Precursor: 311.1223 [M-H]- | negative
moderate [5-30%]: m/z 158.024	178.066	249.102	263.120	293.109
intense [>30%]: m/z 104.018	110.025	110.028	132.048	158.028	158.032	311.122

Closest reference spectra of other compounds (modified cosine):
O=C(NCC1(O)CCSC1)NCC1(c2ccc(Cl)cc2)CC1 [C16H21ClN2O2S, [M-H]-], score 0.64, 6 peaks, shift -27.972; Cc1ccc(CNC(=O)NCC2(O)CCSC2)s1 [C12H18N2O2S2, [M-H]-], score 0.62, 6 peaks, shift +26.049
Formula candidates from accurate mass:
C14H23ClF2O3 (-2.6 ppm), C15H21FN2O2S (-3.8 ppm), C15H18F6 (-5.4 ppm), C16H25O2PS (-5.5 ppm), C10H17ClN10 (-9.7 ppm); 42 CHNOPSFCl formulas within 10 ppm
Which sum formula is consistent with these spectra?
C15H21FN2O2S
Report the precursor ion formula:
C15H20FN2O2S-
Give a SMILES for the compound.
O=C(NCCCc1cccc(F)c1)NCC1(O)CCSC1
Instrument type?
Bruker timsTOF Pro 2
Energy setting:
20/40 eV combined
Collision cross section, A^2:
175.6
